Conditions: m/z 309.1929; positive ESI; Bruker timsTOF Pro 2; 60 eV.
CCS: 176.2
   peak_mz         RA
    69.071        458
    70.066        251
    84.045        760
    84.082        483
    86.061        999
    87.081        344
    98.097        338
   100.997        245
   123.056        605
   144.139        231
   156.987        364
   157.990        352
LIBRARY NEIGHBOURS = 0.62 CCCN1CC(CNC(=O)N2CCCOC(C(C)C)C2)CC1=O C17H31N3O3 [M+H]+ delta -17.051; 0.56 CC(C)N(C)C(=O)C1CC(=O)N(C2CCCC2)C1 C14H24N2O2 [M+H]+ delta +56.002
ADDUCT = [M+H]+
FORMULA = C15H24N4O3
FRAGMENTS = 123.056 C6H7N2O+; 98.097 C6H12N+; 87.081 C5H11O+; 86.061 C4H8NO+; 84.082 C5H10N+; 84.045 C4H6NO+; 70.066 C4H8N+; 69.071 C5H9+
SMILES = CC(C)C1CN(C(=O)NCc2noc(C3CC3)n2)CCCO1
